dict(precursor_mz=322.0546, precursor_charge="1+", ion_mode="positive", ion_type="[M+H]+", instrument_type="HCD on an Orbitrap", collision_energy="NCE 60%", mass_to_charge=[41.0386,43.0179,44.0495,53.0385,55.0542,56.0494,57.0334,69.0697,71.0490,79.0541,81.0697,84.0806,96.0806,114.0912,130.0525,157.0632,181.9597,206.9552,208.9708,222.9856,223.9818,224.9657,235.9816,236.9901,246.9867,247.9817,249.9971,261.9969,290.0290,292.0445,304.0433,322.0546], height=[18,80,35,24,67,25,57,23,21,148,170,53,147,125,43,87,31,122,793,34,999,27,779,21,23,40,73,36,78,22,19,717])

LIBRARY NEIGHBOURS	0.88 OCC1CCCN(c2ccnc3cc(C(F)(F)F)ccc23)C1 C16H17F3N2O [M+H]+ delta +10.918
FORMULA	C14H16BrN3O
SMILES	OCC1CCCN(c2ncnc3ccc(Br)cc23)C1
